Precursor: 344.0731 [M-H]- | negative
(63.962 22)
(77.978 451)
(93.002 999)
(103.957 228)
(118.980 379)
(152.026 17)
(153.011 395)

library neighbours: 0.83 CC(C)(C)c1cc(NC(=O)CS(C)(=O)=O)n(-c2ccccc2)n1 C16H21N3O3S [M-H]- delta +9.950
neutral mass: 345.0802
formula: C15H20ClNO4S
smiles: O=C(CS(C)(=O)=O)N1CC(c2cccc(Cl)c2)OCC1(C)C
instrument: Bruker timsTOF Pro 2
collision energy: 60 eV
ccs: 179.6
